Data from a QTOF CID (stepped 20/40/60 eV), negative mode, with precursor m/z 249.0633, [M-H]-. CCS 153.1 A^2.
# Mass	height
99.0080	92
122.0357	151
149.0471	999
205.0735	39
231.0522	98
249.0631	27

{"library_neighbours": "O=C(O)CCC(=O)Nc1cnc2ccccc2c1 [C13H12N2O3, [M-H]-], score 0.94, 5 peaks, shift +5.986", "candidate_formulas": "C10H10N4O4 (+1.5 ppm), C7H14ClF3N2O2 (+3.9 ppm), C10H10F4N2O (-9.4 ppm); 21 CHNOPSFCl formulas within 10 ppm", "formula": "C10H10N4O4", "neutral_losses": "H2O (water) to 231.0522; CO2 (carbon dioxide) to 205.0735", "groups": "carboxylic acid, amide, pyridine, imidazole", "smiles": "O=C(O)CCC(=O)Nc1ccc2[nH]c(=O)[nH]c2n1"}
